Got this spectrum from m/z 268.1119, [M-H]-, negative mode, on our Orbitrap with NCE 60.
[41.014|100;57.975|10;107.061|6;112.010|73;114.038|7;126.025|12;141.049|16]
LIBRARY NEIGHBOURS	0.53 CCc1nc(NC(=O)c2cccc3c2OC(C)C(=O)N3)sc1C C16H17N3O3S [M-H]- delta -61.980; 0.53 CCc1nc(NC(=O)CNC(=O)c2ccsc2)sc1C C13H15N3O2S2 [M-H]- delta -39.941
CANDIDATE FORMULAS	C10H21FNO4P (-0.2 ppm), C12H19N3O2S (-2.3 ppm), C10H13F2N7 (-3.2 ppm); 10 CHNOPSFCl formulas within 5 ppm
FORMULA	C12H19N3O2S
SMILES	CCc1nc(NC(=O)NCC2CCCO2)sc1C
